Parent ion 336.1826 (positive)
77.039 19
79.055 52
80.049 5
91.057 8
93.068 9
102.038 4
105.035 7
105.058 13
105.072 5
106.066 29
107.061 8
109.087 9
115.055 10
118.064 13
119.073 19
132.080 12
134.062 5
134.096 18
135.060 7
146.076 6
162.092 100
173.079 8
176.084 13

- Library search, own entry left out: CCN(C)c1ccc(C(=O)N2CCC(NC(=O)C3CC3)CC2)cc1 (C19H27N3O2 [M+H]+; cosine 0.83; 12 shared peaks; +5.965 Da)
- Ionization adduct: [M+H]+
- What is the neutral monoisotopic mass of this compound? 335.1746
- Possible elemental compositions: C13H26ClF4N3 (+0.6 ppm), C19H21N5O (+2.1 ppm), C18H26ClN3O (-3.3 ppm), C16H25N5OS (-7.9 ppm); 26 CHNOPSFCl formulas within 10 ppm
- Which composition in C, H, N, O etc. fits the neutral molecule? C19H21N5O
- Single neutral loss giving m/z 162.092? C9H10N4
- Present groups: amide, aniline nitrogen, benzene ring
- Give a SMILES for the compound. CCN(C)c1ccc(C(=O)Nc2ccc(-c3nncn3C)cc2)cc1
- MS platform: Bruker timsTOF Pro 2
- Energy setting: 60 eV
- CCS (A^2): 193.8
